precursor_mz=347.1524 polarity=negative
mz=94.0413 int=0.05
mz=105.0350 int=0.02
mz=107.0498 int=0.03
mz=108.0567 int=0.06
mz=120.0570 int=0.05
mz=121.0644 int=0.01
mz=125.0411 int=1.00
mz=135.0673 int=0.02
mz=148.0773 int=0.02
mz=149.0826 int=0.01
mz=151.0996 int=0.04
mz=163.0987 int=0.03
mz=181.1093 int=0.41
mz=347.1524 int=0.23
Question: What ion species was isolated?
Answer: [M-H]-
Question: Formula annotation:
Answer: C17H21FN4O3
Question: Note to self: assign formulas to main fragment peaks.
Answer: 181.1093 C8H13N4O-, 125.0411 C7H6FO-, 108.0567 C5H6N3-
Question: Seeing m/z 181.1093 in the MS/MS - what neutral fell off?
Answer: C9H7FO2
Question: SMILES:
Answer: Cc1ccc(F)c(OCC(=O)N(C)CC2OCCC2c2ncn[nH]2)c1
Question: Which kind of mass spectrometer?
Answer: Bruker timsTOF Pro 2
Question: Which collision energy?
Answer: stepped 20/40/60 eV
Question: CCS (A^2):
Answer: 180.1
